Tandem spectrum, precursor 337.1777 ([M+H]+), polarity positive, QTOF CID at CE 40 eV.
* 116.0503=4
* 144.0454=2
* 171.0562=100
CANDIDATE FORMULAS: C18H20N6O (+1.7 ppm), C10H24N8O3S (+3.6 ppm), C9H23F3N6O4 (-8.5 ppm), C15H30ClN2O2P (-8.7 ppm); 41 CHNOPSFCl formulas within 10 ppm
FORMULA: C18H20N6O
FRAGMENTS: 171.0562 C10H7N2O+
SMILES: O=C(c1ccnn1-c1ccccc1)N1CCCC(Cn2cncn2)C1
